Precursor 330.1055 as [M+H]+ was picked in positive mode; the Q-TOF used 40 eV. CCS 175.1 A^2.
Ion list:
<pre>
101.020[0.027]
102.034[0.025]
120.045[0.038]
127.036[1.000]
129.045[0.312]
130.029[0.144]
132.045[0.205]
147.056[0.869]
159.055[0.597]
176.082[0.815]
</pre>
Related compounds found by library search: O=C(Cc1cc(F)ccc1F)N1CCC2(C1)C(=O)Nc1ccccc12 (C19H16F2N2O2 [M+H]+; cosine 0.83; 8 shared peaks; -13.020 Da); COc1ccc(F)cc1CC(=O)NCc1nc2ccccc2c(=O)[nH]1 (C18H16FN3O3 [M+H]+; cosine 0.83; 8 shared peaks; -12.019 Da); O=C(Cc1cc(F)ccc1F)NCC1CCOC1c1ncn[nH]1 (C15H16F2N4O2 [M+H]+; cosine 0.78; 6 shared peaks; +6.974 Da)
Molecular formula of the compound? C17H13F2N3O2
For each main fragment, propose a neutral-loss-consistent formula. 159.055 C9H7N2O+; 132.045 C8H6NO+; 129.045 C8H5N2+; 127.036 C7H5F2+
Please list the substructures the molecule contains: amide, benzene ring, pyrimidine, aryl fluoride
Structure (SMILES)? O=C(Cc1ccc(F)c(F)c1)NCc1nc2ccccc2c(=O)[nH]1
